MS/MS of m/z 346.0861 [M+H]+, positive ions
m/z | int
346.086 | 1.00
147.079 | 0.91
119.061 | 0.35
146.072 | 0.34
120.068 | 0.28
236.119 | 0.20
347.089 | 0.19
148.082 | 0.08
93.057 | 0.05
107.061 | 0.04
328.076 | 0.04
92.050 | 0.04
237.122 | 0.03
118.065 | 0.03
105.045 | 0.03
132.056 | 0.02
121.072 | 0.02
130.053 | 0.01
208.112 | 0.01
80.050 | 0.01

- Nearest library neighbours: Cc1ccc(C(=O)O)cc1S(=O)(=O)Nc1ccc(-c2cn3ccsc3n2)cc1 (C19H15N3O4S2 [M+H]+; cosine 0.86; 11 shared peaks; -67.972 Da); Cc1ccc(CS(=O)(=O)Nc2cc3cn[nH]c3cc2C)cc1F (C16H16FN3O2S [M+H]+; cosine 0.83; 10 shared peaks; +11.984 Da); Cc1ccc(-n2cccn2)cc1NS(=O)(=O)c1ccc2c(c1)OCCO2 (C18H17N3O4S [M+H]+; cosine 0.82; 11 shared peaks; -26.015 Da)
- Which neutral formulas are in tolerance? C16H15N3O4S (+1.4 ppm), C19H14F3NS (-3.1 ppm), C8H11F4N7O4 (-5.9 ppm), C8H14ClF2N7O4 (+7.1 ppm), C9H15F3N5O4P (-7.4 ppm); 90 CHNOPSFCl formulas within 10 ppm
- Chemical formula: C16H15N3O4S
- double_bond_equivalents: 11
- Molecular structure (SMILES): Cc1cc(NS(=O)(=O)c2ccc(CC(=O)O)cc2)cc2[nH]ncc12
- Instrument: Bruker timsTOF Pro 2
- Collision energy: 20/40/60 eV combined
- CCS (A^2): 176.2
